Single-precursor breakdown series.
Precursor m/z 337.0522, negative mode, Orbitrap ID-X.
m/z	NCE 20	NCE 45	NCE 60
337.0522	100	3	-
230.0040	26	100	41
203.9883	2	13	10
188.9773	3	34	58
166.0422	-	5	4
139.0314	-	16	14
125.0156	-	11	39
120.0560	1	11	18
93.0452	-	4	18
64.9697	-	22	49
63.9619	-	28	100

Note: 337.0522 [C14H14ClN4O2S-] is the top peak at low CE, replaced by 63.9619 [O2S-] once the energy is high.
1. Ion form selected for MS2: [M-H]-
2. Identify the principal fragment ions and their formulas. 230.0040 C9H9ClNO2S-; 203.9883 C7H7ClNO2S-; 125.0156 C7H6Cl-; 120.0560 C6H6N3-; 93.0452 C5H5N2-; 64.9697 HO2S-; 63.9619 O2S-
3. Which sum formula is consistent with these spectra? C14H15ClN4O2S
4. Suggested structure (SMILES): Cc1ccc(S(=O)(=O)NC2CN(c3cnccn3)C2)cc1Cl
